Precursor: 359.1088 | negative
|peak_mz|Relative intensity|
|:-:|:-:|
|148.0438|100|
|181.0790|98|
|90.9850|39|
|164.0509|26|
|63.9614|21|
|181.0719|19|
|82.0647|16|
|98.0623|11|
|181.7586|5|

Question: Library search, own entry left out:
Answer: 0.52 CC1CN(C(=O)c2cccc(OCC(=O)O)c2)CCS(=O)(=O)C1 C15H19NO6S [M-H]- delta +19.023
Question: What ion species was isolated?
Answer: [M+HCOO]-
Question: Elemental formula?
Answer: C14H19FN2O3S
Question: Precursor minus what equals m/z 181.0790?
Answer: C6H10O4S
Question: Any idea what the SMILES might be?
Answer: C(NC(=O)NCc1ccc(C)c(F)c1)C1CCCS1(=O)=O
Question: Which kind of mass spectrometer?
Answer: Bruker timsTOF Pro 2
Question: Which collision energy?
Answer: 40 eV
Question: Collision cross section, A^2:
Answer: 183.8
